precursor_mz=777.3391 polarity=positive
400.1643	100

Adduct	[2M+Na]+
Formula	C22H23N3O3
Fragments	400.1643 C22H23N3NaO3+
Instrument	Bruker timsTOF Pro 2
Collision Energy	20 eV
Ccs	286.8
